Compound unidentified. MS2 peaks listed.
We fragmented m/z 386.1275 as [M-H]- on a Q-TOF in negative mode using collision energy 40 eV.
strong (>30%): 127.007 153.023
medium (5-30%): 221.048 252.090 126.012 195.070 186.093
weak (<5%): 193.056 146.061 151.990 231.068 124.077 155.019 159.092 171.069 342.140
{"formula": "C20H22ClN3O3", "smiles": "CN(Cc1ccc(C(=O)O)cc1)C(=O)C1CCN(c2ccc(Cl)cn2)CC1"}
